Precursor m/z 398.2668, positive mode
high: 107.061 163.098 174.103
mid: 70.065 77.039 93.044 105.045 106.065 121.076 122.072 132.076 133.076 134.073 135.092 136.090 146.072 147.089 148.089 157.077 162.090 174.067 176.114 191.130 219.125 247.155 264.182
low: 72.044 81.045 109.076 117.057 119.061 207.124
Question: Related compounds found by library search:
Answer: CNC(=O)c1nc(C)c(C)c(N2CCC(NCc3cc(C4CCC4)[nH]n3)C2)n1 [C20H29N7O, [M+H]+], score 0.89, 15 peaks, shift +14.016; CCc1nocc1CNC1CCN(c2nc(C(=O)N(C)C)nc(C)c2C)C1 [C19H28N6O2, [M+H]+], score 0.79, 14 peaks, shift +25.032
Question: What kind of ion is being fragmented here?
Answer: [M+H]+
Question: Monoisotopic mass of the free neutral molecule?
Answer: 397.2590
Question: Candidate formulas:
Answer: C21H31N7O (+1.3 ppm), C19H36N5O2P (-2.9 ppm), C26H33F2N (+3.6 ppm); 36 CHNOPSFCl formulas within 10 ppm
Question: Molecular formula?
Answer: C21H31N7O
Question: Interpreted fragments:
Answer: 264.182 C13H22N5O+; 219.125 C11H15N4O+; 191.130 C10H15N4+; 174.103 C10H12N3+; 163.098 C8H11N4+; 146.072 C8H8N3+; 135.092 C8H11N2+; 107.061 C6H7N2+
Question: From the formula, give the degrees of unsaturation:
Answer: 10
Question: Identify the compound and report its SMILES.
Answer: Cc1nc(C(=O)N(C)C)nc(N2CCC(NCc3cc(C4CCC4)[nH]n3)C2)c1C
Question: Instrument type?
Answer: Bruker timsTOF Pro 2
Question: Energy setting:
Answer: 60 eV
Question: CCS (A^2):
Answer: 202.3
